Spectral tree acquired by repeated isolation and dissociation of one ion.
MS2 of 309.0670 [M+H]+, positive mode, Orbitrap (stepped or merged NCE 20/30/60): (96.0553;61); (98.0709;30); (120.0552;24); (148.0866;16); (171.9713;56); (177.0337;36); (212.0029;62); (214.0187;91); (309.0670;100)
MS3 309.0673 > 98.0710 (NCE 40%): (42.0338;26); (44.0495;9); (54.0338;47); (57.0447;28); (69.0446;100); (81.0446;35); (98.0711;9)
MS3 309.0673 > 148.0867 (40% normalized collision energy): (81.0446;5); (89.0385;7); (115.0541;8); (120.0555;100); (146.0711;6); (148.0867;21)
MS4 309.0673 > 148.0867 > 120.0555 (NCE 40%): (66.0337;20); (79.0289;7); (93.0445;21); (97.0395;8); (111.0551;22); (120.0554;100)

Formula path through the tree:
C14H15Cl2N4+ -(C6H5Cl2N)-> C8H10N3+ -(C2H4)-> C6H6N3+
{"formula": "C14H14Cl2N4", "smiles": "Clc1ccc(N2CCC(Nc3cnccn3)C2)cc1Cl"}
